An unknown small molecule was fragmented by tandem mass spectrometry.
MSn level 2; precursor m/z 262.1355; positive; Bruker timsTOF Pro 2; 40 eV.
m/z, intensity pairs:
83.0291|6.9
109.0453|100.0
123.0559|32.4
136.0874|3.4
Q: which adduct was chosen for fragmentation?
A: [M+H]+
Q: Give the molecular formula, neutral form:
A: C14H16FN3O
Q: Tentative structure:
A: Cc1c(C(=O)N(C)Cc2ccccc2F)cnn1C
